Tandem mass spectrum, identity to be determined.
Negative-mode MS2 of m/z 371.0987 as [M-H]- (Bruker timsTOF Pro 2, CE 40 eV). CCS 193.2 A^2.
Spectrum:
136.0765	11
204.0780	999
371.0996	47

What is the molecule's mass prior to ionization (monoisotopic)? 372.1056. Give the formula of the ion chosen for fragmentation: C18H16FN4O2S-. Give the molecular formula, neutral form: C18H17FN4O2S. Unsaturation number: 12. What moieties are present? urea; benzene ring; furan; aryl fluoride. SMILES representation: Cc1ccc(F)cc1-c1nnc(NC(=O)N2CCCc3occc3C2)s1.
